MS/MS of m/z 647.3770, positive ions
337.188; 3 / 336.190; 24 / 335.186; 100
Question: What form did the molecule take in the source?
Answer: [2M+Na]+
Question: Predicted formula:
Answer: C18H24N4O
Question: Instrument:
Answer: Bruker timsTOF Pro 2
Question: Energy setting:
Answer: 20/40/60 eV combined
Question: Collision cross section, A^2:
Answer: 246.2
